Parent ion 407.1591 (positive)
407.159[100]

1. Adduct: [M+H]+
2. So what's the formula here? C18H23ClN6O3
3. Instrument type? Orbitrap ID-X
4. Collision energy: NCE 20%
